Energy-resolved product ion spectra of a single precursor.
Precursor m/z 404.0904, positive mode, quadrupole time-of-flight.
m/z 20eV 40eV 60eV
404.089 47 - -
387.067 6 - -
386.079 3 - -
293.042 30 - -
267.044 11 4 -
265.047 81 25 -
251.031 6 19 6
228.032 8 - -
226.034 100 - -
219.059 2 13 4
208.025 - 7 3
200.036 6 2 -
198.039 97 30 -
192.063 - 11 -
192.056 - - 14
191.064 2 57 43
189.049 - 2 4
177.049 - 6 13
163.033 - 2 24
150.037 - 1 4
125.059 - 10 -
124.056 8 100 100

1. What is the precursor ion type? [M+H]+
2. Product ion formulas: 293.042 C13H13N2O2S2+; 265.047 C12H13N2OS2+; 219.059 C11H11N2OS+; 198.039 C9H9FNOS+; 163.033 C8H7N2S+; 124.056 C7H7FN+
3. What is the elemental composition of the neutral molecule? C19H18FN3O2S2
4. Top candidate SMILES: O=C(CSCc1nc2sc3c(c2c(=O)[nH]1)CCCC3)Nc1ccc(F)cc1
